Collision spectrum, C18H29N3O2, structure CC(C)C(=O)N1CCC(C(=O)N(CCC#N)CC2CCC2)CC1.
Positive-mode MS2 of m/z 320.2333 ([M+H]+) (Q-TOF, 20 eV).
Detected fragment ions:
MAJOR (> 30 %) | 112.0761 [C6H10NO+] / 250.1920 [C14H24N3O+] / 320.2336 [C18H30N3O2+]
MODERATE (5–30 %) | 182.1185 [C10H16NO2+]
Collision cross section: 175.2
